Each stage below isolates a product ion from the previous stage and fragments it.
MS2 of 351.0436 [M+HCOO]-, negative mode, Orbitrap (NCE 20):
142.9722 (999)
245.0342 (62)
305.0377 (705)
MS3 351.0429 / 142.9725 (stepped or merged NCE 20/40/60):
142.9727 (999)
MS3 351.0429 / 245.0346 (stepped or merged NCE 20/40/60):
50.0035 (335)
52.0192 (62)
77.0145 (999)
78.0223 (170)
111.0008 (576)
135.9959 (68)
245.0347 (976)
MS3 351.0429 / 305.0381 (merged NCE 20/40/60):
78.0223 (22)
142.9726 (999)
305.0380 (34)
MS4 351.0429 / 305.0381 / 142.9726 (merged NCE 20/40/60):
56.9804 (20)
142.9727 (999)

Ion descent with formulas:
C13H12ClN6O2S-, minus C7H8N6O2 gives C6H4ClS-
C13H12ClN6O2S-, minus CH2O2 gives C12H10ClN6S-, minus C6H6N6 gives C6H4ClS-
1. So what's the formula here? C12H11ClN6S
2. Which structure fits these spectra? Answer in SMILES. c1(Cl)ccc(SCCNc2ccc3nnnn3n2)cc1
